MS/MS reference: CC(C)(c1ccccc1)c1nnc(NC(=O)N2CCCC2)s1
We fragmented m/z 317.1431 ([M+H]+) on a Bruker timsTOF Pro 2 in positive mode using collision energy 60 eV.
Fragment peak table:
91.0549 [100] / 119.0862 [31] (C9H11+) / 127.9921 [18] (C3H2N3OS+) / 98.0607 [12] (C5H8NO+) / 79.0547 [4] (C6H7+) / 72.0812 [4] (C4H10N+) / 85.9697 [3] / 168.0220 [2] (C6H6N3OS+) / 69.0086 [2] (C2HN2O+)
CCS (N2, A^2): 178.0
